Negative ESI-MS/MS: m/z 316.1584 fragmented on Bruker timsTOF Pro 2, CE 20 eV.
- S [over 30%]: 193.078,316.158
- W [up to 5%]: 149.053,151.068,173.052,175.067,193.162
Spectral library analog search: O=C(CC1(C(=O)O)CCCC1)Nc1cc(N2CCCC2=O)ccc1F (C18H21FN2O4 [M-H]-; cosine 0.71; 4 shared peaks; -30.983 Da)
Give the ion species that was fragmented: [M-H]-
Formula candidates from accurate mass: C15H27NO4S (-1.3 ppm), C16H20FN5O (+1.5 ppm), C13H21F2N5O2 (-2.1 ppm), C8H24FN7O3S (+3.6 ppm), C14H25FN3O2P (-3.7 ppm); 24 CHNOPSFCl formulas within 10 ppm
Which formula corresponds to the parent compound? C16H20FN5O
What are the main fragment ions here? 193.078 C10H10FN2O-
Please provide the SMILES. n1c(CN2CCC(=O)N(C)c3cc(F)ccc32)n[nH]c1C(C)C
